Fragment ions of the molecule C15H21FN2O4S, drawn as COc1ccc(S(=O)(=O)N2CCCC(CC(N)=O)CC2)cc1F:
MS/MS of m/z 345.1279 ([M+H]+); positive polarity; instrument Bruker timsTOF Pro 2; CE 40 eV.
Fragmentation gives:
77.0388, int 12 (C6H5+) / 83.0731, int 10 (C5H9N+) / 95.0293, int 20 (C6H4F+) / 95.0732, int 11 (C6H9N+) / 97.0452, int 7 (C6H6F+) / 110.0168, int 10 (C6H3FO+) / 125.0401, int 100 (C7H6FO+) / 141.0354, int 69 / 153.0465, int 20 / 189.0025, int 86 (C7H6FO3S+) / 284.0762, int 15 (C13H15FNO3S+)
CCS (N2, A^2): 174.7
